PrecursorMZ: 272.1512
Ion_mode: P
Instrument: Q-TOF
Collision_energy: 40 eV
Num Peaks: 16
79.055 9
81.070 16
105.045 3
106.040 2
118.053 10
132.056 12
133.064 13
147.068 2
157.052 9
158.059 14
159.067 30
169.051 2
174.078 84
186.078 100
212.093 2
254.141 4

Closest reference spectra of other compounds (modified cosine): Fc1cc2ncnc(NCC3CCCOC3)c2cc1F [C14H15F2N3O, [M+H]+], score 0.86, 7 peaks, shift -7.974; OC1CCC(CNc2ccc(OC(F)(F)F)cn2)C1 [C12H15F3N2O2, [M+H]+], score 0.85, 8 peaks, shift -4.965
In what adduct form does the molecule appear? [M+H]+
Formula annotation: C14H17N5O
Fragment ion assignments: 186.078 C9H8N5+; 174.078 C8H8N5+; 159.067 C8H7N4+; 132.056 C7H6N3+; 81.070 C6H9+
Functional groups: alcohol, pyrimidine
Compound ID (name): 2-({[4-(pyrazin-2-yl)pyrimidin-2-yl]amino}methyl)cyclopentan-1-ol
Resolved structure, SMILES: OC1CCCC1CNc1nccc(-c2cnccn2)n1
